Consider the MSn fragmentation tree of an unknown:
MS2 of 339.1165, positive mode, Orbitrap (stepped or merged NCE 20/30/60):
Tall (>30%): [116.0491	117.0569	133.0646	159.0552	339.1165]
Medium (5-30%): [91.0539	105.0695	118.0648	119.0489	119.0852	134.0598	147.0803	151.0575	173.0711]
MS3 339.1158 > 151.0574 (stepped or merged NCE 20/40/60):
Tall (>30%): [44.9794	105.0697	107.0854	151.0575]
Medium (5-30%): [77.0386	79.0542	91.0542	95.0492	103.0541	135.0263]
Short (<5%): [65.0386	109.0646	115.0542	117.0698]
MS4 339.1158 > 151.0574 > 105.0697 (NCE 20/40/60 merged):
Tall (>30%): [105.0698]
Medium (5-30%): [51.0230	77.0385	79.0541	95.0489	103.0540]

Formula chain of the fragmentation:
C19H19N2O2S+ -(C10H8N2O2)-> C9H11S+ -(CH2S)-> C8H9+
Question: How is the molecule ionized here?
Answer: [M+H]+
Question: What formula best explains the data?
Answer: C19H18N2O2S
Question: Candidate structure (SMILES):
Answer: C(=O)(CSc1nnc(-c2ccccc2C)o1)c1cc(C)ccc1C
Question: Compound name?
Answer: 1-(2,5-dimethylphenyl)-2-{[5-(2-methylphenyl)-1,3,4-oxadiazol-2-yl]sulfanyl}ethanone
